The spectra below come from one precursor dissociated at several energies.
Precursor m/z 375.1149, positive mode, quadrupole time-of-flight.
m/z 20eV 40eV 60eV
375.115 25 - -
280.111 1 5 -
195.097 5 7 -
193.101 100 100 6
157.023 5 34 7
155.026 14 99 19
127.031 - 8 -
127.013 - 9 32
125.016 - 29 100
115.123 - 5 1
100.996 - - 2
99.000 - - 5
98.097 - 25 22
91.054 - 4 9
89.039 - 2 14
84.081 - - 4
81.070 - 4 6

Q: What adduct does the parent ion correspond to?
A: [M+H]+
Q: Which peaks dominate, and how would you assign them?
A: 155.026 C8H8ClO+, 125.016 C7H6Cl+, 98.097 C6H12N+, 89.039 C7H5+
Q: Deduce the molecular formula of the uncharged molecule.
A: C16H23ClN2O4S
Q: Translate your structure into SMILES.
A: COc1ccc(Cl)cc1CC(=O)N1CCCCC1CNS(C)(=O)=O
